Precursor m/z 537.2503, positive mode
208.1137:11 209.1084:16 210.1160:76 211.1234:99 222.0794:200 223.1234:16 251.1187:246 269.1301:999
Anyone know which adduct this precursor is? [2M+H]+. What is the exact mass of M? 268.1212. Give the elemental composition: C16H16N2O2. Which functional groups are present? amide; alcohol; benzene ring; indole. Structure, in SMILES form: c1cccc2c3cc(NC(=O)CO)ccc3n(CC)c12. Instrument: Bruker timsTOF Pro 2. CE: 40 eV. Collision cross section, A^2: 223.8.
